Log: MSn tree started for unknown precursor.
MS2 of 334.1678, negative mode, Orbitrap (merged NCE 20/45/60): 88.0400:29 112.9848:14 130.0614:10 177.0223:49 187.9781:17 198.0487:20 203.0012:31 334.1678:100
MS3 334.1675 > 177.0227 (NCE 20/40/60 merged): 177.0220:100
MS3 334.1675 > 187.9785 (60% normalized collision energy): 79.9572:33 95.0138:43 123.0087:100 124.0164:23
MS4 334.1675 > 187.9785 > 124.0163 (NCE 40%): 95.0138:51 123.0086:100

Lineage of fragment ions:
C18H25ClN3O- -(C9H19NO)-> C9H6ClN2-
Selected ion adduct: [M-H]-
What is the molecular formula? C18H26ClN3O
Name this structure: Hydroxychloroquine
Molecular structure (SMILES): CCN(CCO)CCCC(C)Nc1ccnc2cc(Cl)ccc12
